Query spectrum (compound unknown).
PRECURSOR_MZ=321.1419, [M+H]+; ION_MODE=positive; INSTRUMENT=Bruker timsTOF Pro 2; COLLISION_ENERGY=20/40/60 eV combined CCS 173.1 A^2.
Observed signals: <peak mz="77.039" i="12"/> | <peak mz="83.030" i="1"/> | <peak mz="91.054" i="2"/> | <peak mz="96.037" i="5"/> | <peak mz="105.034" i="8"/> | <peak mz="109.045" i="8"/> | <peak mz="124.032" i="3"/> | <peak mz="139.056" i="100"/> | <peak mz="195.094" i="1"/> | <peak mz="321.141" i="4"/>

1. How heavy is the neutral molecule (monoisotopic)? 320.1336
2. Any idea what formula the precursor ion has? C17H19F2N2O2+
3. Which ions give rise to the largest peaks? 139.056 C8H8FO+; 109.045 C7H6F+; 105.034 C7H5O+; 96.037 C6H5F+; 77.039 C6H5+
4. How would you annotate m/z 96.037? C6H5F+
5. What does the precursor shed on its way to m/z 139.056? C9H11FN2O
6. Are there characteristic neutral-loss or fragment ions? 109.045 = fluorobenzyl; 77.039 = phenyl
7. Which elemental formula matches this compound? C17H18F2N2O2
8. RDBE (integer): 9
9. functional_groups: methoxy, urea, benzene ring, aryl fluoride
10. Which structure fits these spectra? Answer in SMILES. COc1ccc(CN(C)C(=O)NCc2ccc(F)cc2)cc1F
